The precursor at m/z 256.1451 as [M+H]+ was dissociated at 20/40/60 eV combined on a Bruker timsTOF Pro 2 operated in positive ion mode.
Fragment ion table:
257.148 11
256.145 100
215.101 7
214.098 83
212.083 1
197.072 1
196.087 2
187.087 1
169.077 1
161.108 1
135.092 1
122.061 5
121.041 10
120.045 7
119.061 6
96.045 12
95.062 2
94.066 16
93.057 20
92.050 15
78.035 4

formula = C15H17N3O
name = 5-methyl-N-(propan-2-yl)-N-(pyridin-3-yl)pyridine-3-carboxamide
smiles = Cc1cncc(C(=O)N(c2cccnc2)C(C)C)c1
